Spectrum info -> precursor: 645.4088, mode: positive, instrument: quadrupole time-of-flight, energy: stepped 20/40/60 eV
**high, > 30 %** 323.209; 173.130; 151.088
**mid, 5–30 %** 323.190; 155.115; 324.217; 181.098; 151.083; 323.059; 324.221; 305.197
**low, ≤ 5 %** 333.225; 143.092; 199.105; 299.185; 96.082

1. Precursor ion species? [2M+H]+
2. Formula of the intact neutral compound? C16H26N4O3
3. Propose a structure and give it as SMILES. CNC(=O)CC1(O)CCCN(C(=O)c2c[nH]nc2C(C)(C)C)C1
4. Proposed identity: 2-[1-(3-tert-butyl-1H-pyrazole-4-carbonyl)-3-hydroxypiperidin-3-yl]-N-methylacetamide
